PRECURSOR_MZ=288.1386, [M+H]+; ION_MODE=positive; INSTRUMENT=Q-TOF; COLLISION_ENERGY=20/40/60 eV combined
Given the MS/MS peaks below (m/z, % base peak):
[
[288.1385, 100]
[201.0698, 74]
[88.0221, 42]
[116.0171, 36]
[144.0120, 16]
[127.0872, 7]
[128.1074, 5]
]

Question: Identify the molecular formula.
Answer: C12H21N3O3S
Question: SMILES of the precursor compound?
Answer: CC(CNC(=O)CN1CSCC1=O)N1CCOCC1
